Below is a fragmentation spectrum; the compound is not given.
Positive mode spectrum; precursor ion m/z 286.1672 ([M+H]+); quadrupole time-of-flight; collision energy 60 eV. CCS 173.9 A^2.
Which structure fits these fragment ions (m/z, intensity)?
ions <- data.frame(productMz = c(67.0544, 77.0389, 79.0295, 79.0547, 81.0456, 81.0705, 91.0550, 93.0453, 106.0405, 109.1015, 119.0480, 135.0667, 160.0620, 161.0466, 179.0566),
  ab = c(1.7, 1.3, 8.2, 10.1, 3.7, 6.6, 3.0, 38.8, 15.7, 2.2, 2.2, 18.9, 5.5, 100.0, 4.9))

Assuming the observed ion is [M+H]+, M is 286.1672 - 1.0073 = 285.1599 Da.
Got 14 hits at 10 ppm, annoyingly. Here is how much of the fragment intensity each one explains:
C12H20FN5O2 -0.6 ppm, 95%
C13H24N3O2P -2.4 ppm, 98%
C14H24ClN3O -3.0 ppm, 90%
C15H19N5O +3.4 ppm, 98%
C15H27NS2 +5.0 ppm, 56%
Coverage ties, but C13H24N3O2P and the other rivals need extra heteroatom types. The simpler C15H19N5O is right (+3.4 ppm; RDBE 9).
How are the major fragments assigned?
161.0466 C7H5N4O+, loss of C8H15N
160.0620 C7H6N5+, loss of C8H14O
135.0667 C6H7N4+, loss of C9H13NO
81.0705 C6H9+, loss of C9H11N5O
79.0547 C6H7+, loss of C9H13N5O
Taken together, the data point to Cc1ccnc2nc(C(=O)NCC3CC4CCC3C4)nn12 (C15H19N5O).
